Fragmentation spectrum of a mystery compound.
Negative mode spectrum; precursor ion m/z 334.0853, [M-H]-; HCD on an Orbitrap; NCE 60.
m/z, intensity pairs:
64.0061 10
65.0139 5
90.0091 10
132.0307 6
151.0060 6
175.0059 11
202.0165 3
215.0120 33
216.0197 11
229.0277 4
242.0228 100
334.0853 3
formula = C18H14ClN5
groups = aniline nitrogen; benzene ring; pyrazole; pyrimidine; aryl chloride
smiles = Clc1ccc(-n2ncc3c(NCc4ccccc4)ncnc32)cc1
